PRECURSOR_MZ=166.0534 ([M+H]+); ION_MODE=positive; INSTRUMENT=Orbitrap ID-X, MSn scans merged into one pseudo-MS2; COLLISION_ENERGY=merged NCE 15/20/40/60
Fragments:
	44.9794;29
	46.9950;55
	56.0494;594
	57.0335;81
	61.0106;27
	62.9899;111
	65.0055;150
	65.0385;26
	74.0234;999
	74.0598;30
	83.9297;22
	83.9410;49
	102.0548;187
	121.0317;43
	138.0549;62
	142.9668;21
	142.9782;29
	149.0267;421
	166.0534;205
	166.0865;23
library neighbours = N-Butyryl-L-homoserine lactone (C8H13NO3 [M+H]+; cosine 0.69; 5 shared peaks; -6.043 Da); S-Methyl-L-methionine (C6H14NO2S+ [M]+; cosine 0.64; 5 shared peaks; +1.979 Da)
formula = C5H11NO3S
fragments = 149.0267 C5H9O3S+, 102.0548 C4H8NO2+, 74.0234 C2H4NO2+, 65.0055 CH5OS+, 56.0494 C3H6N+
class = Amino acids, peptides, and analogues
smiles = C[S+]([O-])CCC(N)C(=O)O
